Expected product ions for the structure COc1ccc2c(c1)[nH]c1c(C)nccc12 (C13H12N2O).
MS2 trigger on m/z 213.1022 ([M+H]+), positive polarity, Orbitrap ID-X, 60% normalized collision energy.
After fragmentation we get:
DOMINANT, >30%: 170.084 [C11H10N2+]
INTERMEDIATE, 5-30%: 169.077 [C11H9N2+], 198.079 [C12H10N2O+]
MINOR, <5%: 213.103 [C13H13N2O+]
